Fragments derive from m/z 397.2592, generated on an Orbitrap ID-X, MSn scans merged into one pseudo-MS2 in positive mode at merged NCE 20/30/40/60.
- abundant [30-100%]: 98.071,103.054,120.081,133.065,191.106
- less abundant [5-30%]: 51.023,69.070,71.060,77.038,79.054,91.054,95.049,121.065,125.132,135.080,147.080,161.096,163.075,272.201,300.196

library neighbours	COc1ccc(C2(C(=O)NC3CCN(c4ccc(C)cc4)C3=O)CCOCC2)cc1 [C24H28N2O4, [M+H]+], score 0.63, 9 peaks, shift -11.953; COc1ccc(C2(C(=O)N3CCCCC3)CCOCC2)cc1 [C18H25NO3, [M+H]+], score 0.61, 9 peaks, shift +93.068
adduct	[M+H]+
formula	C23H32N4O2
fragments	191.106 C12H15O2+, 120.081 C8H10N+, 103.054 C8H7+
smiles	CC(C)C1CCC(C(=O)NC(Cc2ccccc2)C(=O)Nc2cnn(C)c2)CC1
